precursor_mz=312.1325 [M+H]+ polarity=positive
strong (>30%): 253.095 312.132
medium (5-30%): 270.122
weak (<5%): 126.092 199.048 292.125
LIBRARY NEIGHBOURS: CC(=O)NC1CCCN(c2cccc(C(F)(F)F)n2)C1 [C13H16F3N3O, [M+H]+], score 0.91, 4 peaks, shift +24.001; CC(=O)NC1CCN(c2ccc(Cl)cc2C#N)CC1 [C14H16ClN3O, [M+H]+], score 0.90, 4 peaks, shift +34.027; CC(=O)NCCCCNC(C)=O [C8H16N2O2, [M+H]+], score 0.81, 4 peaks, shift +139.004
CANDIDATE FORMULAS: C10H22N3O6P (+1.9 ppm), C15H16F3N3O (+2.2 ppm), C13H21F3NO2P (-3.1 ppm), C10H17N9OS (-7.9 ppm), C11H23Cl2N5O (-8.8 ppm); 36 CHNOPSFCl formulas within 10 ppm
FORMULA: C15H16F3N3O
FRAGMENTS: 292.125 C15H16F2N3O+; 270.122 C13H15F3N3+; 253.095 C13H12F3N2+
NEUTRAL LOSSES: FH (hydrogen fluoride) to 292.125; C2H2O (ketene) to 270.122
SMILES: CC(=O)NC1CCN(c2ccc(C#N)c(C(F)(F)F)c2)CC1
INSTRUMENT: Bruker timsTOF Pro 2
COLLISION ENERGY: 20 eV
CCS: 171.7
